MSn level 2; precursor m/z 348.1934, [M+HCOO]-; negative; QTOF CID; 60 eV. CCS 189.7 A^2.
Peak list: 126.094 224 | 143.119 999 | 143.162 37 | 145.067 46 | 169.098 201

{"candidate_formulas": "C10H25N9S (-0.5 ppm), C17H25N3O2 (+1.7 ppm), C14H26FN3O3 (-2.1 ppm); 10 CHNOPSFCl formulas within 10 ppm", "formula": "C17H25N3O2", "fragments": "169.098 C8H13N2O2-; 145.067 C10H9O-; 143.119 C7H15N2O-; 126.094 C7H12NO-", "smiles": "CCC(C)NC(=O)C(C)NC(=O)NC1CC1c1ccccc1"}
